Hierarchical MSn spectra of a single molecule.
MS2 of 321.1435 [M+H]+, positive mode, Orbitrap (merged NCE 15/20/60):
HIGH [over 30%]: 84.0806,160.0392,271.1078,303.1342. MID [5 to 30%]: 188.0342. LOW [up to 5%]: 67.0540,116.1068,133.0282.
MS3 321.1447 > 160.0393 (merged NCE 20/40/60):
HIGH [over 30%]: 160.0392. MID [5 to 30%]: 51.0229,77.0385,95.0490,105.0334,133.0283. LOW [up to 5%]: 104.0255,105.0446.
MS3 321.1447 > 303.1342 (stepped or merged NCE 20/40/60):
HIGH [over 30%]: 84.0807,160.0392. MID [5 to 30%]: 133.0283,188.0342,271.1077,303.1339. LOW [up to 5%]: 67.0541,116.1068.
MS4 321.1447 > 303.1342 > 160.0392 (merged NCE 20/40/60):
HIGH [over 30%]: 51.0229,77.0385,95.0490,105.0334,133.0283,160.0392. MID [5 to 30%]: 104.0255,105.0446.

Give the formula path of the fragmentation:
C16H21N2O5+ -(C7H15NO3)-> C9H6NO2+
C16H21N2O5+ -(H2O)-> C16H19N2O4+ -(C7H13NO2)-> C9H6NO2+
1. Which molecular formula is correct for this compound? C16H20N2O5
2. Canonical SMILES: COCCC(C)(O)CNC(=O)CN1C(=O)c2ccccc2C1=O
